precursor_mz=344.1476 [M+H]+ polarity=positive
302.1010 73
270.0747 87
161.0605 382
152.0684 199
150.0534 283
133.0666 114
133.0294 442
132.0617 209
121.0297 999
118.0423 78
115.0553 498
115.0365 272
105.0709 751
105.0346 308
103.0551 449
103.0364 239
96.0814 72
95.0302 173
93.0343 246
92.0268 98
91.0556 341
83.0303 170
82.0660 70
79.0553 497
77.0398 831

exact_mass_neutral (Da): 343.1395. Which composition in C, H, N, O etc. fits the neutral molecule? C17H20F3NO3. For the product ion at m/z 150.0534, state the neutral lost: C11H14O3. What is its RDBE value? 7. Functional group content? amide; methoxy; benzene ring; piperidine; trifluoromethyl. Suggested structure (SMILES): C=CCOc1ccccc1C(=O)N1CCC(OC)(C(F)(F)F)CC1. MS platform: Bruker timsTOF Pro 2. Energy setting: 60 eV. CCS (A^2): 172.7.
